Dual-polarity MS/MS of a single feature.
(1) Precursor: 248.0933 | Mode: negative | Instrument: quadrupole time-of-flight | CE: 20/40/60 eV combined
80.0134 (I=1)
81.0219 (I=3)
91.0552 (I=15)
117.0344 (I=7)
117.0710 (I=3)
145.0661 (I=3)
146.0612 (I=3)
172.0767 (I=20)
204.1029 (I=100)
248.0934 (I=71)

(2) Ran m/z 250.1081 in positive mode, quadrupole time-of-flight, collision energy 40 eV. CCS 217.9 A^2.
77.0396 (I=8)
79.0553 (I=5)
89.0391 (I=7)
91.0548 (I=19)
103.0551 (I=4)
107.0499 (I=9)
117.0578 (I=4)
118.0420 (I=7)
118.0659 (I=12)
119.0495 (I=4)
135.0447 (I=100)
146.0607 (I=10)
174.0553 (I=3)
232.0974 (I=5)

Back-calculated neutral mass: 249.1006 from 248.0933 as [M-H]-; 249.1008 from 250.1081 as [M+H]+.
Formula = C13H15NO4
Fragments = from the [M-H]- precursor, 204.1029 C12H14NO2-, 172.0767 C11H10NO-, 145.0661 C10H9O-, 117.0344 C8H5O-, 91.0552 C7H7-
Smiles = COC1CN(C(=O)Cc2cccc(C(=O)O)c2)C1
Name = 3-[2-(3-methoxyazetidin-1-yl)-2-oxoethyl]benzoic acid
